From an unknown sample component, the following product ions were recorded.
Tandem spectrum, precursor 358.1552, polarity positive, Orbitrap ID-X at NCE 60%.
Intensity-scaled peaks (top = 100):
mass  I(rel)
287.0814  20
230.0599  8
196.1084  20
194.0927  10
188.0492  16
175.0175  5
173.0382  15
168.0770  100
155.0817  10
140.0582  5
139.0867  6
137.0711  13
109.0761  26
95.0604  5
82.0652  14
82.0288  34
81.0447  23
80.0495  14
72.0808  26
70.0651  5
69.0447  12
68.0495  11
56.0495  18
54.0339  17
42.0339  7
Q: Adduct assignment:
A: [M+H]+
Q: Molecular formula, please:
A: C14H23N5O4S
Q: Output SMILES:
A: Cn1c(N2CCC(NS(=O)(=O)N3CCCC3)C2)cc(=O)n(C)c1=O
